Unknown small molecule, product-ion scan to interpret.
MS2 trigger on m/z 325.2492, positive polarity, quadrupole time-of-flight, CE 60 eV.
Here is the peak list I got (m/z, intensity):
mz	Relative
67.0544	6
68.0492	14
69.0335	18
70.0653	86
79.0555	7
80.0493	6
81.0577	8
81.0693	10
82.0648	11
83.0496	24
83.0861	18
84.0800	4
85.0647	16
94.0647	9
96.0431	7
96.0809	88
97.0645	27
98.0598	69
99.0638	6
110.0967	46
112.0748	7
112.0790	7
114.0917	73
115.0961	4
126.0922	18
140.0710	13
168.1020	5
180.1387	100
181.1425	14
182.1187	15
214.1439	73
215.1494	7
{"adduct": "[M+H]+", "neutral_mass": "324.2413", "precursor_ion": "C18H33N2O3+", "fragments": "180.1387 C11H18NO+; 96.0809 C6H10N+; 70.0653 C4H8N+", "diagnostic_ions": "70.0653 = pyrrolinium (proline/pyrrolidine immonium)", "formula": "C18H32N2O3", "rdbe": "4", "groups": "amide; alcohol; methoxy; tertiary amine; piperidine; pyrrolidine", "smiles": "COC1(CO)CCN(C(=O)C2CCN(C3CCCCC3)C2)CC1"}
